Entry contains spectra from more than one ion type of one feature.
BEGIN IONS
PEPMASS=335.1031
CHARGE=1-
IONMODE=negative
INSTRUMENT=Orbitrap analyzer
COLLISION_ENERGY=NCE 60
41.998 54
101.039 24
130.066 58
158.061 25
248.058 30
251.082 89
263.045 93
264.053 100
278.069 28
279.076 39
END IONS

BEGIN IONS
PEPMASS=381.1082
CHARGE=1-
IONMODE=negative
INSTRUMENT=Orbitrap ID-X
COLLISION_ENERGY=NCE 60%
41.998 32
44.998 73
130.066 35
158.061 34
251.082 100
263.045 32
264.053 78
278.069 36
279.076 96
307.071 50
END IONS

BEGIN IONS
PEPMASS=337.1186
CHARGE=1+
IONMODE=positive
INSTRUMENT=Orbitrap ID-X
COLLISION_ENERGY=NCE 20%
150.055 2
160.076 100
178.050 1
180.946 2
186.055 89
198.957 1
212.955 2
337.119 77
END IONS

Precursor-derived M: 336.1104 from 335.1031 as [M-H]-; 336.1100 from 381.1082 as [M+HCOO]-; 336.1113 from 337.1186 as [M+H]+.
Composition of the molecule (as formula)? C19H16N2O4. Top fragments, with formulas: from the [M+H]+ precursor, 186.055 C11H8NO2+; 160.076 C10H10NO+. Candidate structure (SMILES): Cn1cc(C(=O)Nc2ccc3c(c2)OCCO3)c2ccccc2c1=O. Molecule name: CeMMEC1.
